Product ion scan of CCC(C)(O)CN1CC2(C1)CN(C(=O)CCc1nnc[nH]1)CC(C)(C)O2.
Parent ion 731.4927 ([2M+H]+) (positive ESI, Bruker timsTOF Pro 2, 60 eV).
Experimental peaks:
strong (>30%): 348.2399 [C18H30N5O2+]
medium (5-30%): 98.0952 [C6H12N+] 125.0452 140.1080 [C8H14NO+] 154.1215 [C9H16NO+] 192.0791 225.1928 234.1612 [C13H20N3O+] 276.1841 [C14H22N5O+] 277.1928 [C16H25N2O2+] 366.2493 [C18H32N5O3+]
